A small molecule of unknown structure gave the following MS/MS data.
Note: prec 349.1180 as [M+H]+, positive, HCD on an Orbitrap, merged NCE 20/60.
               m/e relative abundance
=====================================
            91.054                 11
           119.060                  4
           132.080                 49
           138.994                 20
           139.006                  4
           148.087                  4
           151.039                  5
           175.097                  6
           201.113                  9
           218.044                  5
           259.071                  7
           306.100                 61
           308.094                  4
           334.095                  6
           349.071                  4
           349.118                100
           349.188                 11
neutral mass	348.1110
precursor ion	C20H17N2O4+
fragments	334.095 C19H14N2O4+; 306.100 C18H14N2O3+; 259.071 C13H11N2O4+; 91.054 C7H7+
neutral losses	CH3 (a methyl radical) to 334.095
formula	C20H16N2O4
rdbe	14
groups	methoxy, benzene ring, pyrimidine
smiles	c1cc(-n2c(C)nc3oc4cc(OC)ccc4c(=O)c3c2=O)ccc1C
